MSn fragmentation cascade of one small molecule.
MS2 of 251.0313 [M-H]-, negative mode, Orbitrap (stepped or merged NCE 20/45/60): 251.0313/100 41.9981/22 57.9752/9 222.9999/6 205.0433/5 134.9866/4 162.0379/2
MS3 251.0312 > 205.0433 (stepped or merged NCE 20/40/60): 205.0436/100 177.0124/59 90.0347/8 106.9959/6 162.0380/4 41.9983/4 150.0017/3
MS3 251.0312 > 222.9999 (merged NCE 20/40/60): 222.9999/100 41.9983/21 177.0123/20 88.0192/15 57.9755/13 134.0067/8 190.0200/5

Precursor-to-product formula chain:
C11H11N2OS2- -(CH2S)-> C10H9N2OS-
C11H11N2OS2- -(C2H4)-> C9H7N2OS2-
Which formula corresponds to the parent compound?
C11H12N2OS2
Any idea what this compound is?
2-(methylsulfanyl)-5,6,7,8-tetrahydro[1]benzothieno[2,3-d]pyrimidin-4(3H)-one
Any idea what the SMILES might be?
CSc1nc2sc3c(c2c(=O)[nH]1)CCCC3
